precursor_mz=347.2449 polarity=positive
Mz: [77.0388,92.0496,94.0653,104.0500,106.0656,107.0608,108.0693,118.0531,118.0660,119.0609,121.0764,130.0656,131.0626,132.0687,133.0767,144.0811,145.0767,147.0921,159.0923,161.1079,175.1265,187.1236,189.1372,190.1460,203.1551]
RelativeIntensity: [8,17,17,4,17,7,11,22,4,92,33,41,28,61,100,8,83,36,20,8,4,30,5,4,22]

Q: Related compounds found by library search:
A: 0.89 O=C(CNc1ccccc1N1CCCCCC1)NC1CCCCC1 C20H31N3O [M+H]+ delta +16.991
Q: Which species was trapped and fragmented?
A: [M+H]+
Q: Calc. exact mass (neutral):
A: 346.2369
Q: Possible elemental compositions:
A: C19H30N4O2 (+2.2 ppm), C17H35N2O3P (-2.6 ppm), C16H31F5N2 (-9.0 ppm); 18 CHNOPSFCl formulas within 10 ppm
Q: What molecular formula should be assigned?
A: C19H30N4O2
Q: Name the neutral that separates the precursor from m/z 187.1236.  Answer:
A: C7H16N2O2
Q: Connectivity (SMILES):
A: CC(C)CNC(=O)NC(=O)CNc1ccccc1N1CCCCCC1
Q: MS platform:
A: Bruker timsTOF Pro 2
Q: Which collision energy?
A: 60 eV
Q: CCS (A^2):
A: 190.7
